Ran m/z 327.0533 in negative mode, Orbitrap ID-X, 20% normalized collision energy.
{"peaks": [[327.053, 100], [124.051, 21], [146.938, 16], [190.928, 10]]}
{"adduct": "[M-H]-", "neutral_mass": "328.0606", "formula": "C13H11F3N4OS", "smiles": "O=C(Nc1nc2c(s1)CCCC2)c1nccc(C(F)(F)F)n1"}
